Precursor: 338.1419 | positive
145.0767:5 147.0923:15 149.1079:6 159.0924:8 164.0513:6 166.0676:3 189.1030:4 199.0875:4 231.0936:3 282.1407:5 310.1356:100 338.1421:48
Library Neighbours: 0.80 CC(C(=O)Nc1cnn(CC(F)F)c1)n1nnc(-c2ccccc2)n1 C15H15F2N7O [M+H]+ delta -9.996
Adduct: [M+H]+
Neutral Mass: 337.1339
Candidate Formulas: C18H16FN5O (+2.2 ppm), C19H25Cl2N (-5.3 ppm), C14H22ClF2N3O2 (-6.6 ppm); 50 CHNOPSFCl formulas within 10 ppm
Formula: C18H16FN5O
Rdbe: 13
Smiles: O=C(c1cn(-c2ccc(F)cc2)nn1)N1CCCC1c1ccccn1
Instrument: Bruker timsTOF Pro 2
Collision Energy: 20 eV
Ccs: 181.2
